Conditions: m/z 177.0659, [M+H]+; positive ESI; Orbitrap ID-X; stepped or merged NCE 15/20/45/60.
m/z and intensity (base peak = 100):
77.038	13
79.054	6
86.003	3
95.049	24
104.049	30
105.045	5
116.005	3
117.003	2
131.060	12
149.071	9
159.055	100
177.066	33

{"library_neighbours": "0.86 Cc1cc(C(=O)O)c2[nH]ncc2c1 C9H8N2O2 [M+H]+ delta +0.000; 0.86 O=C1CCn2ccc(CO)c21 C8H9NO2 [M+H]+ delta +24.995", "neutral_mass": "176.0586", "formula": "C9H8N2O2", "precursor_ion": "C9H9N2O2+", "smiles": "c1(C(=O)O)ncn2ccc(C)cc12"}
